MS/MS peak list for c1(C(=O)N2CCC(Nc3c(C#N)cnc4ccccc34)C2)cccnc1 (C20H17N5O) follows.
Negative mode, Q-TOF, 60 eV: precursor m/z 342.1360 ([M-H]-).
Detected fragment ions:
168.0575	100
296.0955	41
166.0419	40
153.0463	8
117.0459	7
141.0463	7
78.0349	6
